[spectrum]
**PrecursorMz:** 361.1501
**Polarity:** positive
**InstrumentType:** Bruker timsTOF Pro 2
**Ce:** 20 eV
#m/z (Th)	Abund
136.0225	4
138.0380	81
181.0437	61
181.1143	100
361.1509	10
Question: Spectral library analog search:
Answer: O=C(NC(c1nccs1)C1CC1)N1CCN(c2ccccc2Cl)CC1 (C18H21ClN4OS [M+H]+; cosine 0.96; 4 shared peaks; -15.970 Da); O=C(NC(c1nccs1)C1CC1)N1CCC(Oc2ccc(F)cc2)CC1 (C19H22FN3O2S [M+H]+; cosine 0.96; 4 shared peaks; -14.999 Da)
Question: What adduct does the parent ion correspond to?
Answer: [M+H]+
Question: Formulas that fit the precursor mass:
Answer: C15H22F2N4O2S (-0.9 ppm), C15H28ClF2O3P (-1.2 ppm), C18H21FN4OS (+2.3 ppm); 84 CHNOPSFCl formulas within 10 ppm
Question: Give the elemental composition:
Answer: C18H21FN4OS
Question: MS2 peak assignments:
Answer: 181.1143 C10H14FN2+; 181.0437 C8H9N2OS+
Question: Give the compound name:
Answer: N-[cyclopropyl(1,3-thiazol-2-yl)methyl]-4-(2-fluorophenyl)piperazine-1-carboxamide
Question: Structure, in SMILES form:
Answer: O=C(NC(c1nccs1)C1CC1)N1CCN(c2ccccc2F)CC1
